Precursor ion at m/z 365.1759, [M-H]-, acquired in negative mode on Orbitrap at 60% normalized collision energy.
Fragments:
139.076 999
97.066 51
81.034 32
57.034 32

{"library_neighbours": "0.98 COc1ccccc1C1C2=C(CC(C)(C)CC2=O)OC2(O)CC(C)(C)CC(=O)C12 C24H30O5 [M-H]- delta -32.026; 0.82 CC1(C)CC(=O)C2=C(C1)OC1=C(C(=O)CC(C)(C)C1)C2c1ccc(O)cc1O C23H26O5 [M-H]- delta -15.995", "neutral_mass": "366.1831", "formula": "C23H26O4", "fragments": "139.076 C8H11O2-, 97.066 C6H9O-, 81.034 C5H5O-, 57.034 C3H5O-", "smiles": "c12ccccc1OC1=C(C(=O)CC(C)(C)C1)C2C1C(=O)CC(C)(C)CC1=O"}
